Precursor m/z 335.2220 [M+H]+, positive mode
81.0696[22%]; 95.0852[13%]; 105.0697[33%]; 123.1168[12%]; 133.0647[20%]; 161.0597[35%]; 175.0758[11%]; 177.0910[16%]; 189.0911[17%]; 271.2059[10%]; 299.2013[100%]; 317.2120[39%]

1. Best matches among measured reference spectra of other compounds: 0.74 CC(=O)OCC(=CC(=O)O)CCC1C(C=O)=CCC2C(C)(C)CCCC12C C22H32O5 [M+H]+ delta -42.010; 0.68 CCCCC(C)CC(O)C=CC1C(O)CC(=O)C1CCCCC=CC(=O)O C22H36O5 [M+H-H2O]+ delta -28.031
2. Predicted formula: C20H30O4
3. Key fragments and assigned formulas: 317.2120 C20H29O3+, 299.2013 C20H27O2+, 161.0597 C10H9O2+
4. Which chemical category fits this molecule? Organoheterocyclic compounds / Naphthofurans
5. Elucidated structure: CC1C2=CC(=O)OC2(O)CC2C1CCC1C(C)(C)CCC(O)C21C
6. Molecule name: 1,10a-dihydroxy-4,4,7,11b-tetramethyl-1,2,3,4a,5,6,6a,7,11,11a-decahydronaphtho[2,1-f][1]benzofuran-9-one
7. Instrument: Orbitrap ID-X
8. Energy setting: merged NCE 20/30/60
